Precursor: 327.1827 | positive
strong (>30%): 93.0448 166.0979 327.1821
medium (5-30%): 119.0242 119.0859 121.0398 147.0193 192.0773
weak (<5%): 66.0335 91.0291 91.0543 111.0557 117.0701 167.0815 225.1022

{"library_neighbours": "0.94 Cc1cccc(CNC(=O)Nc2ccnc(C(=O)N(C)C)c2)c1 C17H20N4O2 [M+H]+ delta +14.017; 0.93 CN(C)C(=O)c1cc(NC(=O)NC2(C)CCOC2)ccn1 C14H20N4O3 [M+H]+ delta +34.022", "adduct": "[M+H]+", "candidate_formulas": "C13H25F3N4S (+0.7 ppm), C14H30O6S (-2.7 ppm), C18H22N4O2 (+3.5 ppm), C13H23ClN8 (+6.1 ppm), C23H22N2 (-8.8 ppm); 31 CHNOPSFCl formulas within 10 ppm", "formula": "C18H22N4O2", "diagnostic_ions": "91.0543 = benzyl/tropylium", "rdbe": "10", "smiles": "C(=O)(NCc1ccccc1CC)Nc1ccnc(C(=O)N(C)C)c1", "instrument": "Bruker timsTOF Pro 2", "collision_energy": "stepped 20/40/60 eV", "ccs": "183.3"}
